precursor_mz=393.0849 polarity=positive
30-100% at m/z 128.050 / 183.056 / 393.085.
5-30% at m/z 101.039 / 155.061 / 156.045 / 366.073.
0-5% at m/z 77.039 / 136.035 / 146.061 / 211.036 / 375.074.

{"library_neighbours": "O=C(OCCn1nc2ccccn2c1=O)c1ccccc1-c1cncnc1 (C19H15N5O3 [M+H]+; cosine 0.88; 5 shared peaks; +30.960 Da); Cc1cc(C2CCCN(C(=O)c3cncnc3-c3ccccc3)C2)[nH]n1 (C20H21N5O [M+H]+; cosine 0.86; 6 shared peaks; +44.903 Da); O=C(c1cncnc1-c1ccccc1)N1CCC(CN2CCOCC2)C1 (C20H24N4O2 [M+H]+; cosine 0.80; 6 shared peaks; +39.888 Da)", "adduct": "[M+H]+", "candidate_formulas": "C10H21ClN4O8S (+1.9 ppm), C12H18ClFN8S2 (+2.0 ppm), C11H23Cl2FN6S2 (-2.7 ppm), C20H16N4OS2 (+2.7 ppm), C10H22FN4O5PS2 (+5.9 ppm); 207 CHNOPSFCl formulas within 10 ppm", "formula": "C20H16N4OS2", "precursor_ion": "C20H17N4OS2+", "fragments": "211.036 C9H11N2S2+, 183.056 C11H7N2O+, 155.061 C10H7N2+, 77.039 C6H5+", "smiles": "c1cccc(C(=O)Nc2nc(-c3ccc(C)s3)c(C)s2)c1-c1cncnc1", "instrument": "Bruker timsTOF Pro 2", "collision_energy": "stepped 20/40/60 eV", "ccs": "193.1"}
